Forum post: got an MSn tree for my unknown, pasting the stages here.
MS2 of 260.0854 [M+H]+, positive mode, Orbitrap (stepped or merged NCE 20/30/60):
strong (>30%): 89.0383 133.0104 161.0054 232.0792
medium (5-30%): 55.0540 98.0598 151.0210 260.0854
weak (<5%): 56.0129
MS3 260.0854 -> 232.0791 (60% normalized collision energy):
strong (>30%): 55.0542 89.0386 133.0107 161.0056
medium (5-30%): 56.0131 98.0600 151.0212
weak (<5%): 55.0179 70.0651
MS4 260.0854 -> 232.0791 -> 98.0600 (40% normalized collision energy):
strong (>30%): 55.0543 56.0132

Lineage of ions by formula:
C13H14N3OS+ -(N2)-> C13H14NOS+ -(C8H6S)-> C5H8NO+
1. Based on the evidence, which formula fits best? C13H13N3OS
2. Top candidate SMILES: O=C(c1ccc(-c2csnn2)cc1)N1CCCC1
